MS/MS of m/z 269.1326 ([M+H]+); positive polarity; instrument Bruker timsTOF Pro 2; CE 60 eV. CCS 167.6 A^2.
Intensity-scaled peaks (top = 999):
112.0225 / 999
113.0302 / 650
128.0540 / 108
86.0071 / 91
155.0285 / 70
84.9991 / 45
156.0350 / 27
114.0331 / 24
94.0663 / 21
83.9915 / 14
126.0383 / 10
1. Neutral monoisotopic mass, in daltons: 268.1245
2. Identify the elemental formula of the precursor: C13H21N2O2S+
3. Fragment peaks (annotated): 155.0285 C6H7N2OS+, 128.0540 C6H10NS+, 113.0302 C5H7NS+, 112.0225 C5H6NS+, 86.0071 C3H4NS+, 84.9991 C3H3NS+
4. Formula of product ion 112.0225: C5H6NS+
5. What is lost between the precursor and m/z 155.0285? C7H14O
6. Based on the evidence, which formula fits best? C13H20N2O2S
7. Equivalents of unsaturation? 5
8. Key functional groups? amide; thiazole
9. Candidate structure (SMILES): CC(C)c1ncc(C(=O)NC2CCCOCC2)s1
